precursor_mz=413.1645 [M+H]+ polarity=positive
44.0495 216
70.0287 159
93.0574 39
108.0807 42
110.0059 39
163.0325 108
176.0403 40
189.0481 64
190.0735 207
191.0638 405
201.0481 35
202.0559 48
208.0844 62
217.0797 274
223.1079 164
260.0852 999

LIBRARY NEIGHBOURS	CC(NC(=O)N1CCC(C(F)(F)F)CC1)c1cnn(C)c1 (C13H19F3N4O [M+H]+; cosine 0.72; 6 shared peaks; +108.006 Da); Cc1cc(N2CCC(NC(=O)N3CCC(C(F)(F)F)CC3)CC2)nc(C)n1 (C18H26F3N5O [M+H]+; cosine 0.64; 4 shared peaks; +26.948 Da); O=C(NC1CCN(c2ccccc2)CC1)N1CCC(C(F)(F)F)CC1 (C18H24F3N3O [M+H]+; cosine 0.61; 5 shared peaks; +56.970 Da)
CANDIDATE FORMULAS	C13H26ClFN8O2S (+0.1 ppm), C21H21F5N2O (-0.4 ppm), C21H24N4O3S (+0.8 ppm); 83 CHNOPSFCl formulas within 5 ppm
FORMULA	C21H24N4O3S
PRECURSOR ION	C21H25N4O3S+
GROUPS	methoxy, urea, benzene ring, thiophene, pyrazole
SMILES	c1(NC(=O)NCCn2nc(-c3ccsc3)cc2C2CC2)cccc(OC)c1OC
INSTRUMENT	Orbitrap ID-X
COLLISION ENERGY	60% (normalized)
